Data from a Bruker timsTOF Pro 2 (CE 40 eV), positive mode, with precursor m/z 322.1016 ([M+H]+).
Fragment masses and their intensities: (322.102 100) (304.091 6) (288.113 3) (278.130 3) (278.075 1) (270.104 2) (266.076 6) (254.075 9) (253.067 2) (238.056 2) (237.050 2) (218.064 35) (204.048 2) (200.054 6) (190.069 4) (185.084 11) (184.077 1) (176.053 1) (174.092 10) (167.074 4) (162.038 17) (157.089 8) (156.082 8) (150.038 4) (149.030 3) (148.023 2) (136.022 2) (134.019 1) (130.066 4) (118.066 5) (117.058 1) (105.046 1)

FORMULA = C18H15N3OS
SMILES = O=C1CCCN1c1cccc(-c2csc(-c3cccnc3)n2)c1
